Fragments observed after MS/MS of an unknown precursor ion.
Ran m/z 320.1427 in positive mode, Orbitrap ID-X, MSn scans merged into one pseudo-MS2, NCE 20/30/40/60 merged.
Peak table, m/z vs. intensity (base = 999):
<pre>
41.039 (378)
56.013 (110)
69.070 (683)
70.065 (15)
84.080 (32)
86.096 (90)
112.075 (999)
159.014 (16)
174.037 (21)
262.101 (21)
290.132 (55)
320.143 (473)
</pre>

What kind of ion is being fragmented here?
[M+H]+
Mass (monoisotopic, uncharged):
319.1354
Best-matching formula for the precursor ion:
C16H22N3O2S+
For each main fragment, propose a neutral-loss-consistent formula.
112.075 C6H10NO+; 86.096 C5H12N+; 69.070 C5H9+; 56.013 C2H2NO+; 41.039 C3H5+
Annotate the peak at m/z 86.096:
C5H12N+
Name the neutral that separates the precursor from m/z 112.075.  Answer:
C10H12N2OS
Signature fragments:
84.080 = tetrahydropyridinium (piperidine type)
Top-ranked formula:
C16H21N3O2S
rdbe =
8
Which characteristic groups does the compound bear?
nitrile, urea, piperidine, thiophene
Proposed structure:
CC1(C)Cc2c(sc(NC(=O)N3CCCCC3)c2C#N)CO1
